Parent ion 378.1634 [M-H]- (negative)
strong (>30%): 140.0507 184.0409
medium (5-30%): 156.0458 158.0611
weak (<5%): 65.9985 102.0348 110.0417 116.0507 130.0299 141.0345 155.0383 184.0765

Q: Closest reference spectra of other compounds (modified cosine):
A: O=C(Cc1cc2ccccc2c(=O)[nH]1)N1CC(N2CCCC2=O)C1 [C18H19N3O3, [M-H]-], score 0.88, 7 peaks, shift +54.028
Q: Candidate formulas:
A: C11H25ClF3N7O2 (-0.9 ppm), C22H22FN3O2 (+2.8 ppm), C17H20F3N7 (-6.7 ppm), C18H25N3O6 (-9.7 ppm); 77 CHNOPSFCl formulas within 10 ppm
Q: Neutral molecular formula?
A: C22H22FN3O2
Q: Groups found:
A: amide; aniline nitrogen; benzene ring; pyridine; aryl fluoride
Q: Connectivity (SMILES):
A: Fc1ccccc1N1CCCN(C(=O)Cc2cc3ccccc3c(=O)[nH]2)CC1
Q: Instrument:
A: Bruker timsTOF Pro 2
Q: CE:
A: 60 eV
Q: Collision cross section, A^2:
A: 188.2
